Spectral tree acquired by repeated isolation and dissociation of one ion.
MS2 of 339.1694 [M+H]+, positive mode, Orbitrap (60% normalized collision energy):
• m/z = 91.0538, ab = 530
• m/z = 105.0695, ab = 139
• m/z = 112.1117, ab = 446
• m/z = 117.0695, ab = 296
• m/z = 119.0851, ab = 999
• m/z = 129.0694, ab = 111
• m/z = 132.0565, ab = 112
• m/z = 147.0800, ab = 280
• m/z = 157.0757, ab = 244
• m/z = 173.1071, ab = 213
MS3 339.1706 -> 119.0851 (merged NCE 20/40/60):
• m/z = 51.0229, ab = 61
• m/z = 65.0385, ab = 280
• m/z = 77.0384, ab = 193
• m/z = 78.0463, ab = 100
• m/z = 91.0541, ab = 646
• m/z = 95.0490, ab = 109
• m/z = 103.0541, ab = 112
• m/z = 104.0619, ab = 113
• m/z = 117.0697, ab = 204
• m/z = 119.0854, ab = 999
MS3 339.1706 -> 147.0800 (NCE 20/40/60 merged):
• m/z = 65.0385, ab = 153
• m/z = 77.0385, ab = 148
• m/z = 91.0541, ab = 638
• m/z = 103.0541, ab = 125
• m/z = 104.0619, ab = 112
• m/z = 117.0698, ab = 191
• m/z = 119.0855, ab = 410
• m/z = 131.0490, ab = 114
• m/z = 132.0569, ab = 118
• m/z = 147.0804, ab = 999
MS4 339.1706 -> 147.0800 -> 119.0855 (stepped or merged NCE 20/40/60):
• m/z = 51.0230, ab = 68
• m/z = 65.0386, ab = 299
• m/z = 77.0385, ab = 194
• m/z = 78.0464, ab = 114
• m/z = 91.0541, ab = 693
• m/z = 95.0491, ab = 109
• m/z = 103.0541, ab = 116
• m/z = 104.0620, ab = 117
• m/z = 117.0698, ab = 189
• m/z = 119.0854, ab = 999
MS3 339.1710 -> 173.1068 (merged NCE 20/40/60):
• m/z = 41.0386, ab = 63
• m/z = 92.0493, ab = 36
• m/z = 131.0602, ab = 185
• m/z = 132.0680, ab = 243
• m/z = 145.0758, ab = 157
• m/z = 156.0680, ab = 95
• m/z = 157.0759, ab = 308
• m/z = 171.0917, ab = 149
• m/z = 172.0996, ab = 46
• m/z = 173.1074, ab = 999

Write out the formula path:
C20H23N2O3+ -(C11H12N2O3)-> C9H11+
C20H23N2O3+ -(C10H12N2O2)-> C10H11O+ -(CO)-> C9H11+
C20H23N2O3+ -(C9H10O3)-> C11H13N2+
formula	C20H22N2O3
smiles	CC(=O)OC(COc1cccc(C)c1)Cn1c(C)nc2ccccc21
name	2-(2-methyl-1H-benzimidazol-1-yl)-1-[(3-methylphenoxy)methyl]ethyl acetate
